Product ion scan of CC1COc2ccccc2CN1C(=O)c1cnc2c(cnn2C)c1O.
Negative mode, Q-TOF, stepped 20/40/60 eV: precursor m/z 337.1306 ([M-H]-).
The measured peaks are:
337.130 | 11; 231.090 | 100; 190.062 | 3; 148.051 | 24; 147.044 | 6; 146.036 | 2; 133.028 | 9.
Ion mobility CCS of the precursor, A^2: 181.2
